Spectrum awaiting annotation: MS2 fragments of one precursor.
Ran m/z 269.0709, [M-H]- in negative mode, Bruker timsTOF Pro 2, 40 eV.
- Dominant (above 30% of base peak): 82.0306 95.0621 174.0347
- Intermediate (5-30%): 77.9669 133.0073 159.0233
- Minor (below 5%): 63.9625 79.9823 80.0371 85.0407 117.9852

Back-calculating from [M-H]-, 269.0709 + 1.0073 yields a neutral mass of 270.0782 Da.
The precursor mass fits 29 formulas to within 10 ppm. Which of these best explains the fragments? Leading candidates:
C9H16ClFN2O4 -0.3 ppm, 100%
C8H16FN2O5P +0.3 ppm, 98%
C10H14N4O3S -1.8 ppm, 100%
C7H15FN4O4S -6.0 ppm, 100%
C9H19ClN2O3S -8.6 ppm, 100%
Candidate C10H14N4O3S preferred (-1.8 ppm, RDBE 6); candidates such as C9H16ClFN2O4 achieve the same coverage only with more heteroatom kinds.
Product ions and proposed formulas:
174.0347 C5H8N3O2S-, loss of C5H5NO
159.0233 C5H7N2O2S-, loss of C5H6N2O
133.0073 C3H5N2O2S-, loss of C7H8N2O
95.0621 C5H7N2-, loss of C5H6N2O3S
82.0306 C4H4NO-, loss of C6H9N3O2S
79.9823 H2NO2S-, loss of C10H11N3O
77.9669 NO2S-, loss of C10H13N3O
Proposed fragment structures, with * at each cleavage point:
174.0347 *NS(=O)(=O)c1cn(C)nc1C
159.0233 *S(=O)(=O)c1cn(C)nc1C
95.0621 *c1cn(C)nc1C
82.0306 *c1ocnc1C
Spectrum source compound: c1(C)ncoc1CNS(=O)(=O)c1cn(C)nc1C, C10H14N4O3S.
